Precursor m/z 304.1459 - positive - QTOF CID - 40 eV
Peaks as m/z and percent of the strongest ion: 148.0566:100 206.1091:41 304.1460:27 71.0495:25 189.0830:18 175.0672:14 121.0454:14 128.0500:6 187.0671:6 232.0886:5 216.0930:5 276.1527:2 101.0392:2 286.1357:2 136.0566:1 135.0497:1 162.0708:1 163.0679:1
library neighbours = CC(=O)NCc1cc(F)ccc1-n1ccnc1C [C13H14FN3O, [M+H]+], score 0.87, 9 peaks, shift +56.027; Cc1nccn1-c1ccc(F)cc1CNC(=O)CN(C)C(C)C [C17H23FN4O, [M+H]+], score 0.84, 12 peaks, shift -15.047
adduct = [M+H]+
neutral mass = 303.1383
candidate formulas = C17H22NO2P (-0.6 ppm), C16H18FN3O2 (+1.1 ppm), C9H18FN9S (-1.2 ppm), C15H23ClFNO2 (-5.0 ppm), C12H24ClF2NO3 (-8.8 ppm); 28 CHNOPSFCl formulas within 10 ppm
formula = C16H18FN3O2
fragments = 206.1091 C11H13FN3+, 148.0566 C9H7FN+, 71.0495 C4H7O+
smiles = Cc1nccn1-c1ccc(F)cc1CNC(=O)C1CCCO1
name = N-{[5-fluoro-2-(2-methyl-1H-imidazol-1-yl)phenyl]methyl}oxolane-2-carboxamide
